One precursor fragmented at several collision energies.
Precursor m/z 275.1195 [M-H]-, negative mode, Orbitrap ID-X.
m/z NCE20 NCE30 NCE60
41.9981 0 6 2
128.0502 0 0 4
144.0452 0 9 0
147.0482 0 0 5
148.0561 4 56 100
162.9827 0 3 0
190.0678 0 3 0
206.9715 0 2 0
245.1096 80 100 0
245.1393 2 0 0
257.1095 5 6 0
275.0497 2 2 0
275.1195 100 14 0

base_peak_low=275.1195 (C15H16FN2O2-); base_peak_high=148.0561 (C9H7FN-)
- Main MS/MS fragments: 245.1096 C14H14FN2O-, 148.0561 C9H7FN-
- Formula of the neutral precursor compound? C15H17FN2O2
- Identify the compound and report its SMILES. C1(CCO)(NC(=O)c2cc3c(C)cc(F)cc3[nH]2)CC1
